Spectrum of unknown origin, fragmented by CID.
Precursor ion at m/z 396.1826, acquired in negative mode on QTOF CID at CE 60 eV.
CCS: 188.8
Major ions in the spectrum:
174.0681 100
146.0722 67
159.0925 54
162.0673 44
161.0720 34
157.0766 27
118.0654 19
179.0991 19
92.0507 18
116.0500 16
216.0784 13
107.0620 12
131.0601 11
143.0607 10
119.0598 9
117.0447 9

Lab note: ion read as [M-H]-, so M = 396.1826 + 1.0073 = 397.1899 Da.
formula_candidates=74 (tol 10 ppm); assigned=C21H24FN5O2; error=-3.8 ppm; rdbe=12
So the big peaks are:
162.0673 C8H8N3O-, loss of C13H15FN2O
161.0720 C9H9N2O-, loss of C12H14FN3O
159.0925 C10H11N2-, loss of C11H12FN3O2
157.0766 C10H9N2-, loss of C11H14FN3O2
146.0722 C8H8N3-, loss of C13H15FN2O2
Fragment-to-structure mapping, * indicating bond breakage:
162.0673 *c1c(C)nc2cc(O)nn2c1C
159.0925 *c1ccccc1N1CCN(*)CC1
157.0766 *c1ccccc1N1CCN(*)CC1
146.0722 *c1cc2nc(C)c(*)c(C)n2n1
Hence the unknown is c1cccc(N2CCN(C(=O)CCc3c(C)nc4cc(O)nn4c3C)CC2)c1F, corresponding to C21H24FN5O2.
Similar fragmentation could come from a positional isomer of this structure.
